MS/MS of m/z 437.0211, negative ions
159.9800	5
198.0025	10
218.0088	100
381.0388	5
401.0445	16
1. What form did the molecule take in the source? [M+Cl]-
2. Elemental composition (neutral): C16H16F2N2O4S2
3. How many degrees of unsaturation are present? 9
4. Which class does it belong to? Benzene and substituted derivatives / Benzenesulfonamides
5. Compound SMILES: NC(=O)COc1c(F)cc(SCCNS(=O)(=O)c2ccccc2)cc1F
6. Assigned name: PEPA
7. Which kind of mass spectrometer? Orbitrap ID-X
8. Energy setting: NCE 20%
